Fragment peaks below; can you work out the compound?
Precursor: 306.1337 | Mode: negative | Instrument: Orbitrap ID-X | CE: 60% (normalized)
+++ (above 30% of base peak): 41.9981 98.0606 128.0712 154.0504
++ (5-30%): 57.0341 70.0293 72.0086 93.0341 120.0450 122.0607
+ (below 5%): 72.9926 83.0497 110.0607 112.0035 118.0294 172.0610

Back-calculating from [M-H]-, 306.1337 + 1.0073 yields a neutral mass of 307.1410 Da.
Entry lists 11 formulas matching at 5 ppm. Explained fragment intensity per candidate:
C10H22N5O4P +0.1 ppm, 99%
C9H18FN7O4 +1.8 ppm, 99%
C16H21NO5 -3.2 ppm, 100%
With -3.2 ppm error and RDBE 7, C16H21NO5 fits the fragments better than the alternatives.
Here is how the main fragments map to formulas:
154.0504 C7H8NO3-, loss of C9H12O2
128.0712 C6H10NO2-, loss of C10H10O3
120.0450 C7H6NO-, loss of C9H14O4
98.0606 C5H8NO-, loss of C11H12O4
93.0341 C6H5O-, loss of C10H15NO4
72.0086 C2H2NO2-, loss of C14H18O3
70.0293 C3H4NO-, loss of C13H16O4
57.0341 C3H5O-, loss of C13H15NO4
41.9981 CNO-, loss of C15H20O4; cyanate
Fragment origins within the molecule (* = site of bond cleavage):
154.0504 *NC(=O)C1CC(C)C(C(*)=O)O1
128.0712 *NC(=O)C1CC(C)C(*)O1
120.0450 *NCc1ccccc1O*
93.0341 *Oc1ccccc1*
Assigned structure CCOc1ccccc1CNC(=O)C1CC(C)C(C(=O)O)O1; molecular formula C16H21NO5.
